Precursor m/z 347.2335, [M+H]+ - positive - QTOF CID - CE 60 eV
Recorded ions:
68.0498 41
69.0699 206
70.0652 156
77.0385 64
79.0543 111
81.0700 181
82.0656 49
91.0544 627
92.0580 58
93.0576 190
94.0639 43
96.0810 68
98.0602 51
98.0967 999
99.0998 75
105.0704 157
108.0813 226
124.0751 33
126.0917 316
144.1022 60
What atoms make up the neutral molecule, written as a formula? C20H30N2O3
Annotation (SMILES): CC(C)C(CNC(=O)N1CCC(C(=O)O)C(C)C1)Cc1ccccc1
